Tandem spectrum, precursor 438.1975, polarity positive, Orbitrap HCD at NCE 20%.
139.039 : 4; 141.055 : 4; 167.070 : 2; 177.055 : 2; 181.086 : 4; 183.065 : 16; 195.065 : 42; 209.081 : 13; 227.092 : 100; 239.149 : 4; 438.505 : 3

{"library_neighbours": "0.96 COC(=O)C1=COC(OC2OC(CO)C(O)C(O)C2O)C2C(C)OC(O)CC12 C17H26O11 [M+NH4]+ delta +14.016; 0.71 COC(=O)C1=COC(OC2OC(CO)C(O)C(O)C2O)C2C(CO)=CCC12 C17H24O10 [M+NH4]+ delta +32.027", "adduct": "[M+NH4]+", "formula": "C18H28O11", "fragments": "227.092 C11H15O5+; 209.081 C11H13O4+; 195.065 C10H11O4+; 183.065 C9H11O4+; 181.086 C10H13O3+; 141.055 C7H9O3+; 139.039 C7H7O3+", "rdbe": "5", "class": "Carbohydrates and carbohydrate conjugates", "smiles": "C1(OC2OC=C(C(=O)OC)C3CC(OC)OC(C)C23)OC(CO)C(O)C(O)C1O", "reported_from": "Cornus officinalis, Sarracenia purpurea, Sarracenia alata"}
